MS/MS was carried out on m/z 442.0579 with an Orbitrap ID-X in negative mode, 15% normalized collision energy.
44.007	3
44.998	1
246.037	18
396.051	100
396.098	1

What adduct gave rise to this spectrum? [M+HCOO]-
Formulas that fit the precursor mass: C18H14F3NO4S (+0.3 ppm), C15H15F4NO5S (-2.5 ppm), C10H14Cl2F5N7 (-2.8 ppm); 94 CHNOPSFCl formulas within 5 ppm
What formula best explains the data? C18H14F3NO4S
Exercise: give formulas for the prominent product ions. 396.051 C18H13F3NO4S-; 246.037 C13H6F2NO2-
Annotated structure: O=C(NCC(O)c1ccc(-c2cccs2)o1)c1ccc(OC(F)(F)F)cc1
